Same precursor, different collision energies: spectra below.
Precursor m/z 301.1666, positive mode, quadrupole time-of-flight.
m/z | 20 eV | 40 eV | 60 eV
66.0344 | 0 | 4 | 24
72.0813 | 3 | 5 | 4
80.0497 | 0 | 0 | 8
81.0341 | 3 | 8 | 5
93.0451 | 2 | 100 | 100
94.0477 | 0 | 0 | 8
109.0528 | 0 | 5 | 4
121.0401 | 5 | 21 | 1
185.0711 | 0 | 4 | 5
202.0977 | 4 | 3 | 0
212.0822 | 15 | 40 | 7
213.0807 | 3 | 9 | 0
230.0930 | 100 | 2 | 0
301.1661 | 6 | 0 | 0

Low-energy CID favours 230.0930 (C12H12N3O2+), whereas high-energy CID favours 93.0451 (C5H5N2+).
Ionization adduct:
[M+H]+
Base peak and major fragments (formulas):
230.0930 C12H12N3O2+; 212.0822 C12H10N3O+; 121.0401 C6H5N2O+; 93.0451 C5H5N2+; 66.0344 C4H4N+
Give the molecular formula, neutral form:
C16H20N4O2
SMILES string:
Cc1cnc(C(=O)NCC(c2ccco2)N2CCCC2)cn1
